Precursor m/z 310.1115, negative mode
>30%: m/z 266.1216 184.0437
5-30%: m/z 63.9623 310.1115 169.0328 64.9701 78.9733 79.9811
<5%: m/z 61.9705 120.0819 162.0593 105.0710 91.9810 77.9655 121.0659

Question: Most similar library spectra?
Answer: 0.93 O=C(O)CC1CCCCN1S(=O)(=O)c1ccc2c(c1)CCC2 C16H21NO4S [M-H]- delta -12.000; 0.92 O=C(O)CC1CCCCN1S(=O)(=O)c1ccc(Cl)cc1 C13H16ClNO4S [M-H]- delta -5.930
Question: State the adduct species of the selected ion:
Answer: [M-H]-
Question: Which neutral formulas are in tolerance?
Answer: C15H21NO4S (-1.1 ppm), C10H22ClN5O2S (+1.6 ppm), C15H19ClFN3O (-4.2 ppm), C8H18F5N5S (-4.9 ppm); 17 CHNOPSFCl formulas within 5 ppm
Question: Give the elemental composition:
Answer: C15H21NO4S
Question: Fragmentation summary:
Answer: 266.1216 C14H20NO2S-; 184.0437 C8H10NO2S-; 169.0328 C8H9O2S-; 64.9701 HO2S-; 63.9623 O2S-
Question: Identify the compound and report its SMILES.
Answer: Cc1ccc(C)c(S(=O)(=O)N2CCCC2CCC(=O)O)c1
Question: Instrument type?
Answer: Orbitrap ID-X, MSn scans merged into one pseudo-MS2
Question: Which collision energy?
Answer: merged NCE 20/30/40/60
